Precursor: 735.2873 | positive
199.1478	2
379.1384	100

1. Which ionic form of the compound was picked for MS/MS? [2M+Na]+
2. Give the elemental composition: C18H20N4O4
3. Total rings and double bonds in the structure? 11
4. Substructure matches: amide; methoxy; benzene ring; furan
5. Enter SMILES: c1ccc2oc(C(=O)N(C)CC3OCCC3c3ncn[nH]3)c(OC)c2c1
6. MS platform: Bruker timsTOF Pro 2
7. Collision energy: stepped 20/40/60 eV
8. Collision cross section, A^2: 258.9
